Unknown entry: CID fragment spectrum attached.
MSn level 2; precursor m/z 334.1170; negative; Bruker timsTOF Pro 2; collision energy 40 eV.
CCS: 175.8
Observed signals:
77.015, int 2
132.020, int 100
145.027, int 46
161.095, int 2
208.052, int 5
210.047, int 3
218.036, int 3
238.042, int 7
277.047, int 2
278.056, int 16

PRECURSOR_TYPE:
[M-H]-
neutral_monoisotopic_mass:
335.1245
Calculated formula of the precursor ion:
C17H15F3N3O-
Dominant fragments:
278.056 C13H7F3N3O-; 238.042 C13H5FN3O-; 208.052 C12H6N3O-; 145.027 C7H4F3-; 132.020 C6H2N3O-
Which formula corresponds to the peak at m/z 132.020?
C6H2N3O-
Losses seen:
C4H8 (butene) to 278.056
What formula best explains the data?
C17H16F3N3O
Rings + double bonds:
10
Predicted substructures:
amide; nitrile; benzene ring; trifluoromethyl
Structure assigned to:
N-(1-tert-butyl-4-cyano-1H-pyrrol-2-yl)-2-(trifluoromethyl)benzamide
Give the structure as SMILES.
CC(C)(C)n1cc(C#N)cc1NC(=O)c1ccccc1C(F)(F)F
